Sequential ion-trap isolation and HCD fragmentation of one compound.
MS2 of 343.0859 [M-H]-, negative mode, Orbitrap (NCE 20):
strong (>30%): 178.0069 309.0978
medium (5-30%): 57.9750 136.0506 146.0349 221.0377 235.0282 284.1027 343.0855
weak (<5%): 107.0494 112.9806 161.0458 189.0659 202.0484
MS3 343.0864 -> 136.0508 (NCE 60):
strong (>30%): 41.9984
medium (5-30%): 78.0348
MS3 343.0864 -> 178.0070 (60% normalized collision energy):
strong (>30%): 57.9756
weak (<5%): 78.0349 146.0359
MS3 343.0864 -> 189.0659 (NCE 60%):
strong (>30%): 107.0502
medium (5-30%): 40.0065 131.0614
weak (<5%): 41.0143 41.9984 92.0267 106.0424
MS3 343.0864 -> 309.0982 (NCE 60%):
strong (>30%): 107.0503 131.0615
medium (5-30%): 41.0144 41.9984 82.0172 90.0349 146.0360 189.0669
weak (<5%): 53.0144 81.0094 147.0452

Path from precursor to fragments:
C16H15N4O3S- -(C10H9NO2S)-> C6H6N3O-
C16H15N4O3S- -(C9H11NO2)-> C7H4N3OS-
C16H15N4O3S- -(H2S)-> C16H13N4O3-
Question: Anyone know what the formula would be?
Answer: C16H16N4O3S
Question: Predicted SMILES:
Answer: Cc1cccc(OCC(=O)NC(=S)NNC(=O)c2ccncc2)c1
Question: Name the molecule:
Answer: N-[(2-isonicotinoylhydrazino)carbothioyl]-2-(3-methylphenoxy)acetamide
